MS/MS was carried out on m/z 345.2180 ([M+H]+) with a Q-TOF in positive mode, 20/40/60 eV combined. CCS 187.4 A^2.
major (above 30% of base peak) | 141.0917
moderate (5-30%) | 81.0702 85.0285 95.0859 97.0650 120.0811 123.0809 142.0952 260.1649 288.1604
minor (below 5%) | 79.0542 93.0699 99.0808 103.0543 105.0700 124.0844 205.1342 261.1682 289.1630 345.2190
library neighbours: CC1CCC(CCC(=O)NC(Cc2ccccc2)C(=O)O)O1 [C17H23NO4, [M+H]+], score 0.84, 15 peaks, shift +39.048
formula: C20H28N2O3
precursor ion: C20H29N2O3+
name: N-cyclopropyl-2-[3-(oxan-2-yl)propanamido]-3-phenylpropanamide
smiles: O=C(CCC1CCCCO1)NC(Cc1ccccc1)C(=O)NC1CC1
